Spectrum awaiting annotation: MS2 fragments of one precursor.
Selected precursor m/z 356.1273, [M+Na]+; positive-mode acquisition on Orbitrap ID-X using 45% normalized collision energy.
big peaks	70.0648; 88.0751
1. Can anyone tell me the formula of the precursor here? C18H20FNNaO4+
2. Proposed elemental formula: C18H20FNO4
3. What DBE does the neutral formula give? 9
4. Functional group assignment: amide, benzene ring, furan, aryl fluoride
5. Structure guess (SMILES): O=C(C1OCCOC1C)N(Cc1ccc(C)o1)c1ccc(F)cc1
